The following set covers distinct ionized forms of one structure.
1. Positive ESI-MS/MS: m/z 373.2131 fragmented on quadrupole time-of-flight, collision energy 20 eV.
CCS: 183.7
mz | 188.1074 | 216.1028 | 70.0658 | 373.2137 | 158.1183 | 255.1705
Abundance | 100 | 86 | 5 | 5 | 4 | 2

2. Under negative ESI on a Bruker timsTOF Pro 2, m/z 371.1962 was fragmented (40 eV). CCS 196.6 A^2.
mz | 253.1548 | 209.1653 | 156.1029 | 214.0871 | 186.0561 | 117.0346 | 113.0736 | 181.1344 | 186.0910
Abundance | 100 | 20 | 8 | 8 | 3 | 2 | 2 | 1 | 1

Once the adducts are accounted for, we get 372.2058 from 373.2131 as [M+H]+; 372.2035 from 371.1962 as [M-H]-.
Which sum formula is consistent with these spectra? C21H28N2O4
Major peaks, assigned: from the [M-H]- precursor, 253.1548 C13H21N2O3-; 214.0871 C13H12NO2-; 209.1653 C12H21N2O-; 156.1029 C8H14NO2-
Give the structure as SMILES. O=C(O)CCC1CCCN(C(=O)C2CCCN2C(=O)Cc2ccccc2)C1
